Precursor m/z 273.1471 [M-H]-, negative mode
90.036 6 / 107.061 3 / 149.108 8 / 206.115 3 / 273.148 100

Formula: C13H18N6O
Smiles: CCCn1ncc(C(=O)Nc2nncn2C)c1C1CC1
Instrument: Bruker timsTOF Pro 2
Collision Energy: stepped 20/40/60 eV
Ccs: 242.0
